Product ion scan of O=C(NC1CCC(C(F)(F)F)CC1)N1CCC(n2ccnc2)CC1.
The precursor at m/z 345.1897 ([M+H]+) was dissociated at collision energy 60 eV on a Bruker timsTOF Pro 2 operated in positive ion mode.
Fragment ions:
strong (>30%): 84.081
medium (5-30%): 67.055 69.045 82.066 109.046 111.061 131.067
weak (<5%): 85.045 91.054 95.029 103.035
Ion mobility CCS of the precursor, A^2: 182.0
